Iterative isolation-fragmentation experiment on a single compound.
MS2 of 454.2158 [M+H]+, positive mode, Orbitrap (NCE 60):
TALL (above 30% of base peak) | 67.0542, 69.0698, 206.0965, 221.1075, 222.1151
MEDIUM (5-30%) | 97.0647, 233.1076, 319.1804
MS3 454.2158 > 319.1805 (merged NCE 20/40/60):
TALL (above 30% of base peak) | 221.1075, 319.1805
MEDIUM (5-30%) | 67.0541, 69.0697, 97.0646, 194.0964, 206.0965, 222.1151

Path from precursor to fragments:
C25H32N3O3S+ -(C4H9NO2S)-> C21H23N2O+
Predicted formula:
C25H31N3O3S
Elucidated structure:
O=S1(=O)CCN(Cc2cc(NCC3CCOCC3)c3[nH]c(-c4ccccc4)cc3c2)CC1
